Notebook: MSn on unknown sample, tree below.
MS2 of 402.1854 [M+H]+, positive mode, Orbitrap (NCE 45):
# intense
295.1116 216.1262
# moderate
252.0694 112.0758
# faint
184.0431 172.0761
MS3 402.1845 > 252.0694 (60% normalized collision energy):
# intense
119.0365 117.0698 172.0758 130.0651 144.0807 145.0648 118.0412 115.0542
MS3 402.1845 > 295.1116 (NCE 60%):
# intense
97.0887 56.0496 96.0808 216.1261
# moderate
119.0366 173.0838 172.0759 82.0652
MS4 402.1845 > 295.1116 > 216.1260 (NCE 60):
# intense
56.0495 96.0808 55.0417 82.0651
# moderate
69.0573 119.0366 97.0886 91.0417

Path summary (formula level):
C21H28N3O3S+ -(C9H14N2)-> C12H14NO3S+
C21H28N3O3S+ -(C7H9N)-> C14H19N2O3S+ -(CH3O2S)-> C13H16N2O+
{"formula": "C21H27N3O3S", "class": "Organic oxygen compounds > Organooxygen compounds > Carbonyl compounds", "smiles": "C(CN1CCC(C(=O)c2ccc(NS(C)(=O)=O)cc2)CC1)c1cccc(C)n1", "name": "N-[4-[1-[2-(6-methylpyridin-2-yl)ethyl]piperidine-4-carbonyl]phenyl]methanesulfonamide"}
